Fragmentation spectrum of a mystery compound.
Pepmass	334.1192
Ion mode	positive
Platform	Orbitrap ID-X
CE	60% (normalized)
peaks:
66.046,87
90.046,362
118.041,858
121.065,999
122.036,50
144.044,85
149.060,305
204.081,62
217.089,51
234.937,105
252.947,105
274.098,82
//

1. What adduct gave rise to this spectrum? [M+H]+
2. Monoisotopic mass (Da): 333.1113
3. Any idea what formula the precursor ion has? C19H16N3O3+
4. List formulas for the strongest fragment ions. 274.098 C17H12N3O+, 217.089 C16H11N+, 204.081 C15H10N+, 149.060 C9H9O2+, 122.036 C7H6O2+, 121.065 C8H9O+, 118.041 C8H6O+, 90.046 C7H6+
5. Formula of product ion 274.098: C17H12N3O+
6. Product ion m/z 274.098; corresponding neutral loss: C2H4O2
7. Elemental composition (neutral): C19H15N3O3
8. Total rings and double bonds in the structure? 14
9. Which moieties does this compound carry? ester, methoxy, benzene ring, indole
10. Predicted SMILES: COC(=O)c1ccc(Cn2c(-c3nnco3)cc3ccccc32)cc1
